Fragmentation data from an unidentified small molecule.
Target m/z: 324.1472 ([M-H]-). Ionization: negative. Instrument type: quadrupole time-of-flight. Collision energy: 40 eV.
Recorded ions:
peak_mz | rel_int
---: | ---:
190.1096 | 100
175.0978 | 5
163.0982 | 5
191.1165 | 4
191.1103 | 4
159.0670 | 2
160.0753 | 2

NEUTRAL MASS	325.1539
PRECURSOR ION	C17H18N5O2-
FRAGMENTS	190.1096 C9H12N5-; 175.0978 C9H11N4-; 163.0982 C8H11N4-
FORMULA	C17H19N5O2
RDBE	11
GROUPS	carboxylic acid; benzene ring
SMILES	N(Cc1ccc(C(=O)O)cc1)c1ccc2nnc(C(C)(C)C)n2n1
NAME	4-[({3-tert-butyl-[1,2,4]triazolo[4,3-b]pyridazin-6-yl}amino)methyl]benzoic acid
